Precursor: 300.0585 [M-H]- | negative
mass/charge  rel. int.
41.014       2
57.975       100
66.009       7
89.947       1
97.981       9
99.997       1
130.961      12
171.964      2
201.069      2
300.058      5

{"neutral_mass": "301.0667", "formula": "C10H15N5O2S2", "fragments": "130.961 C2HN3S2-, 97.981 C2N3S-, 57.975 CNS-", "rdbe": "6", "smiles": "NC(=O)C1CCN(C(=O)CSc2nnc(N)s2)CC1", "name": "1-{[(5-amino-1,3,4-thiadiazol-2-yl)sulfanyl]acetyl}piperidine-4-carboxamide", "instrument": "Orbitrap ID-X", "collision_energy": "NCE 30%"}
